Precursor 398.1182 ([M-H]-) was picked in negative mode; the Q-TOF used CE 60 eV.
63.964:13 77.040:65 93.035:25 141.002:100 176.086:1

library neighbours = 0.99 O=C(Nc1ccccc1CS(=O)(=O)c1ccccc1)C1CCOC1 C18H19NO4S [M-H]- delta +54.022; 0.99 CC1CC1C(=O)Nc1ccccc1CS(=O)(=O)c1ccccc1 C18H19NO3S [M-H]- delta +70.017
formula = C20H21N3O4S
precursor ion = C20H20N3O4S-
fragments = 141.002 C6H5O2S-; 93.035 C6H5O-; 77.040 C6H5-
rdbe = 12
smiles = O=C(c1ccc(CS(=O)(=O)c2ccccc2)o1)N1CCCCC1c1ncc[nH]1
name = 1-{5-[(benzenesulfonyl)methyl]furan-2-carbonyl}-2-(1H-imidazol-2-yl)piperidine
